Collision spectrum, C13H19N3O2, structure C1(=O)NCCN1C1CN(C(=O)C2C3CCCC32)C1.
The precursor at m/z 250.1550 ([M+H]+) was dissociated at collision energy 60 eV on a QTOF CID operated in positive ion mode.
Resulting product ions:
strong (>30%): 79.0549 [C6H7+] 81.0709 [C6H9+] 77.0395 [C6H5+] 99.0561 [C4H7N2O+]
medium (5-30%): 109.0658 [C7H9O+] 80.0503 [C5H6N+] 70.0294 [C3H4NO+] 82.0659 [C5H8N+] 125.0713 [C6H9N2O+] 113.0709 [C5H9N2O+]
weak (<5%): 70.0655 [C4H8N+] 71.0608 [C3H7N2+] 87.0558 [C3H7N2O+] 67.0430 [C4H5N+] 68.0497 [C4H6N+] 91.0556 [C7H7+]
